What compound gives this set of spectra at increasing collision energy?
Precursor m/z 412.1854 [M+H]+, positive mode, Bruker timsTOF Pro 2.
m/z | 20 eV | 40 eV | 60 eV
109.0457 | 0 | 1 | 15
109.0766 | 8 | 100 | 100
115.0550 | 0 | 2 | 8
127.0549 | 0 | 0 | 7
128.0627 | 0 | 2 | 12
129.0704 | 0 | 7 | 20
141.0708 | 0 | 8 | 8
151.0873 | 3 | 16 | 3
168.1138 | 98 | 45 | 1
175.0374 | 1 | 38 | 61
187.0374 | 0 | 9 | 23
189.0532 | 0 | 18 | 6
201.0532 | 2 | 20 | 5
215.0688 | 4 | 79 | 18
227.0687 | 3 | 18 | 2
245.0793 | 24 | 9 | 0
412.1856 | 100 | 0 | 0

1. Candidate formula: C20H24F3N3O3
2. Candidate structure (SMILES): Cc1c(CCC(=O)NC2(c3cccc(OC(F)(F)F)c3)CCOCC2)cnn1C
